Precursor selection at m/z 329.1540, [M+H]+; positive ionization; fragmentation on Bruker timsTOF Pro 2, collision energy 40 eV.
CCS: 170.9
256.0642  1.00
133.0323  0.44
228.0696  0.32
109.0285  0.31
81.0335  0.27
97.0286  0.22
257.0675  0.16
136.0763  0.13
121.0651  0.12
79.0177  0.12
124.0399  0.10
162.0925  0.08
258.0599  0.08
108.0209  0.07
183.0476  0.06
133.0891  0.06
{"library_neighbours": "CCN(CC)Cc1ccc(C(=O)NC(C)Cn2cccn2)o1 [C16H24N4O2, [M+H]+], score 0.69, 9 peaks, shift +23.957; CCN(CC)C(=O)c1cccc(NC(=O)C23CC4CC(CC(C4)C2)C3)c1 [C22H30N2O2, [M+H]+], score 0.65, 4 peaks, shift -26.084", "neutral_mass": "328.1457", "candidate_formulas": "C13H18F2N6O2 (+2.4 ppm), C15H24N2O4S (+3.2 ppm), C11H26FN4O2PS (-9.4 ppm), C18H18F2N4 (-9.8 ppm); 52 CHNOPSFCl formulas within 10 ppm", "formula": "C15H24N2O4S", "groups": "amide; sulfone; tertiary amine; furan", "smiles": "CCN(CC)Cc1ccc(C(=O)NCC2CCS(=O)(=O)C2)o1"}
